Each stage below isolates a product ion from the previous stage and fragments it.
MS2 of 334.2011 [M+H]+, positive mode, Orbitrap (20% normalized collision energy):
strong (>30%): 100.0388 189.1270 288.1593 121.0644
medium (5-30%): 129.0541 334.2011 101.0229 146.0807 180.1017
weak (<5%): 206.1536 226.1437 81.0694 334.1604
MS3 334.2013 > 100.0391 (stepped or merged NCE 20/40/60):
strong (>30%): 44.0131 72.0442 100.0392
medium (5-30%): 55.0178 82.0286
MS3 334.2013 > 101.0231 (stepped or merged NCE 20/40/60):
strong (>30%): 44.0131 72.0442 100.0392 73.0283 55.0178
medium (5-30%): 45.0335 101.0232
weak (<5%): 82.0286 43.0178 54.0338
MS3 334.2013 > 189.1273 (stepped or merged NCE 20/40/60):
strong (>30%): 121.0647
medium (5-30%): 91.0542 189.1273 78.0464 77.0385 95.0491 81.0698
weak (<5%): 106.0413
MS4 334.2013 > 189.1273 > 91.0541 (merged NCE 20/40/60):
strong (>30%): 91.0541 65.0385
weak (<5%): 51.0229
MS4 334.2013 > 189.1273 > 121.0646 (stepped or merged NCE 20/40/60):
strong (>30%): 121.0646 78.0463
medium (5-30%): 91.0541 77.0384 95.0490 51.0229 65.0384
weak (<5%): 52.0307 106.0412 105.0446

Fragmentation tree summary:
C19H28NO4+ -(C15H22O2)-> C4H6NO2+
C19H28NO4+ -(C15H23NO)-> C4H5O3+
C19H28NO4+ -(C6H11NO3)-> C13H17O+ -(C6H10O)-> C7H7+
C19H28NO4+ -(C6H11NO3)-> C13H17O+ -(C5H8)-> C8H9O+
1. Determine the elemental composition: C19H27NO4
2. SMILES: CCOC(=O)CCC(=O)NCC1(c2ccc(OC)cc2)CCCC1
